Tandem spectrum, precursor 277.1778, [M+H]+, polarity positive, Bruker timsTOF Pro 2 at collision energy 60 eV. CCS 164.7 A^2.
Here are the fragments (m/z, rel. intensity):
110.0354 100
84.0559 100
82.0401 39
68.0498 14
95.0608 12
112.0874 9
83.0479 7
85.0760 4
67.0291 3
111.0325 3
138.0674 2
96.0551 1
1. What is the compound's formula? C13H20N6O
2. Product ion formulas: 112.0874 C5H10N3+, 110.0354 C4H4N3O+, 95.0608 C5H7N2+, 84.0559 C3H6N3+, 82.0401 C3H4N3+
3. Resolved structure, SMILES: CCn1cc(NC(=O)Nc2ccnn2CC(C)C)cn1
4. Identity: 3-(1-ethyl-1H-pyrazol-4-yl)-1-[1-(2-methylpropyl)-1H-pyrazol-5-yl]urea
